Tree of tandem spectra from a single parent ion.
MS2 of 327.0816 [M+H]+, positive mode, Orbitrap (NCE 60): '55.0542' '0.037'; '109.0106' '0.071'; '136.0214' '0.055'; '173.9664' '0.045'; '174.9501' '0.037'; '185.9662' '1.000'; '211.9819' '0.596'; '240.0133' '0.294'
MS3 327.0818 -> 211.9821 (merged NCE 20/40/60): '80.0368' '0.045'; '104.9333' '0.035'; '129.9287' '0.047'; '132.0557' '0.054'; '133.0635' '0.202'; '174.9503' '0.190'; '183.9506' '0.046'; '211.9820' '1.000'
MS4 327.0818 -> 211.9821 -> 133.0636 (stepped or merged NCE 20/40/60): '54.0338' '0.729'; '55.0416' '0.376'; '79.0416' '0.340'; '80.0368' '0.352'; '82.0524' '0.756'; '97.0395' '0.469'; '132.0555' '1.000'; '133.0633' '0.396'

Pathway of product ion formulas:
C13H20BrN4O+ -(C6H13NO)-> C7H7BrN3+ -(Br)-> C7H7N3+
Question: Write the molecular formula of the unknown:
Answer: C13H19BrN4O
Question: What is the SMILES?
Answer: c1nc(N2CCC(N3CCC(O)C3)CC2)ncc1Br
